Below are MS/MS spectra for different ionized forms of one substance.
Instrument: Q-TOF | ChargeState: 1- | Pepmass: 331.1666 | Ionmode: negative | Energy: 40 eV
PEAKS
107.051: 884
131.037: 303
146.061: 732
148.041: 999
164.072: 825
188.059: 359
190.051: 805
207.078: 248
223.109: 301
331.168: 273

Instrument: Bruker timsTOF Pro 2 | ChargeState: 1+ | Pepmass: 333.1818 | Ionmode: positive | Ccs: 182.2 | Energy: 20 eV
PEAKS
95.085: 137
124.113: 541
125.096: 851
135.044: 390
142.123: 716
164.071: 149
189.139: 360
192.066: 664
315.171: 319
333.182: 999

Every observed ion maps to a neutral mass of 332.1739 from 331.1666 as [M-H]-; 332.1745 from 333.1818 as [M+H]+.
{"formula": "C18H24N2O4", "fragments": "from the [M-H]- precursor, 190.051 C10H8NO3-, 164.072 C9H10NO2-, 148.041 C8H6NO2-, 146.061 C9H8NO-, 107.051 C7H7O-", "smiles": "COc1cccc(C(=O)NCC(=O)NC2(C)CCOC2C2CC2)c1"}
